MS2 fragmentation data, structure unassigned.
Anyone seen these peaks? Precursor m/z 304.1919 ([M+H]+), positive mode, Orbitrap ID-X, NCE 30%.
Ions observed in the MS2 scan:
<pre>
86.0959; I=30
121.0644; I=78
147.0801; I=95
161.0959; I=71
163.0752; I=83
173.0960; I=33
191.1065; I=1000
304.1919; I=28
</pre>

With [M+H]+ as the ion type, we get M = 304.1919 - 1.0073 = 303.1846.
5 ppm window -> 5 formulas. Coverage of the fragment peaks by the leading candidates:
C11H25N7OS +1.6 ppm, 78%
C18H25NO3 +3.9 ppm, 98%
C16H22FN5 -4.3 ppm, 0%
Second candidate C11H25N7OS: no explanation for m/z 173.0960. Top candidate C18H25NO3: C12H13O+.
Going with C18H25NO3 here - most fragments fit it, +3.9 ppm off, RDBE 7.
Annotated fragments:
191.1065 C12H15O2+, loss of C6H11NO
173.0960 C12H13O+, loss of C6H13NO2
163.0752 C10H11O2+, loss of C8H15NO
161.0959 C11H13O+, loss of C7H13NO2
147.0801 C10H11O+, loss of C8H15NO2
121.0644 C8H9O+, loss of C10H17NO2
86.0959 C5H12N+, loss of C13H14O3
The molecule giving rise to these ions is COc1ccc(C2(C(=O)N3CCCCC3)CCOCC2)cc1 (C18H25NO3).
